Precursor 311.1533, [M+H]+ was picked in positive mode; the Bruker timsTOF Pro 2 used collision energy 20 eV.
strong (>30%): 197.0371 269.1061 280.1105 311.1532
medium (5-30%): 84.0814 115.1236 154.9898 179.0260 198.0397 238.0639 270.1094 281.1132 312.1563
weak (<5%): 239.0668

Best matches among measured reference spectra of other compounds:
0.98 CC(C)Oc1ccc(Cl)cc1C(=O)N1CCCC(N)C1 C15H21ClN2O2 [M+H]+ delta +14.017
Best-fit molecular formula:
C16H23ClN2O2
Main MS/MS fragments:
280.1105 C15H19ClNO2+, 269.1061 C13H18ClN2O2+, 238.0639 C12H13ClNO2+, 197.0371 C10H10ClO2+, 179.0260 C10H8ClO+, 154.9898 C7H4ClO2+, 115.1236 C6H15N2+, 84.0814 C5H10N+
Indicative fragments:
84.0814 = tetrahydropyridinium (piperidine type)
Compound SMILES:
CNC1CCCN(C(=O)c2cc(Cl)ccc2OC(C)C)C1
